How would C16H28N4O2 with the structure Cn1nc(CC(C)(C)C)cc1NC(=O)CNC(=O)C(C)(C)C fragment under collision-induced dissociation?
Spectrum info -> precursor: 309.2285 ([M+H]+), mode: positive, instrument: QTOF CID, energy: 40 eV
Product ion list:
98.0716 13 C4H8N3+
110.0715 2 C5H8N3+
111.0794 8
112.0870 4 C5H10N3+
168.1499 100 C9H18N3+
180.1500 26 C10H18N3+
225.1708 2 C11H21N4O+
CCS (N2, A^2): 184.8
